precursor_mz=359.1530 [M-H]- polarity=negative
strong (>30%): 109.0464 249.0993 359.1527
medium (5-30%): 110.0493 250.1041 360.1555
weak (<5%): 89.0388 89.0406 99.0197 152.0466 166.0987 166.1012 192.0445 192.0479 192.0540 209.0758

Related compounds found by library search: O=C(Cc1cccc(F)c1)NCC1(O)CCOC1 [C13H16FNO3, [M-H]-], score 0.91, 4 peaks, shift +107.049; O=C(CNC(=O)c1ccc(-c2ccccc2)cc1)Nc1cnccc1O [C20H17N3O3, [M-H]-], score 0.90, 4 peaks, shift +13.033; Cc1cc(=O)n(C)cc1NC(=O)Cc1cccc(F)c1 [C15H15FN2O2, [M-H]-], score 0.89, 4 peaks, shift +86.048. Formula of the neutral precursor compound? C18H21FN4O3. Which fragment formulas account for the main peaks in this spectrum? 249.0993 C11H13N4O3-, 166.0987 C8H12N3O-, 109.0464 C7H6F-. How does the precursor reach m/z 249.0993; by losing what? C7H7F. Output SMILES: C(C(=O)NCC(=O)N1CCC(c2nc(C)no2)CC1)c1cccc(F)c1. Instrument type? Bruker timsTOF Pro 2. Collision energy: stepped 20/40/60 eV. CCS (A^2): 185.5.
